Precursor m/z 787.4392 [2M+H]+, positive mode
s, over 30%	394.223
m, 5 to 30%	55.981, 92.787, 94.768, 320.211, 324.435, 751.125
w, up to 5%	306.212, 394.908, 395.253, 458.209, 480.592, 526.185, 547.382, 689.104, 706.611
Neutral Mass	393.2165
Formula	C22H27N5O2
Fragments	394.223 C22H28N5O2+
Smiles	c12ccccn1c(C1CC1)nc2C(=O)N1CCCCCC1c1noc(C(C)C)n1
Instrument	Bruker timsTOF Pro 2
Collision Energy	20 eV
Ccs	285.9
